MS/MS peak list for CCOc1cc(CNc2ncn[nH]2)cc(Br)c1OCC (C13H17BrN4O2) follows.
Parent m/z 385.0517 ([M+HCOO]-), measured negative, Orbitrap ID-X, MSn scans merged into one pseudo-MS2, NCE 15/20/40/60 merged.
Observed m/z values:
44.998:6 78.918:47[Br-] 82.028:35[C2H2N4-] 187.063:6 202.050:7 203.058:4 339.046:100[C13H16BrN4O2-]
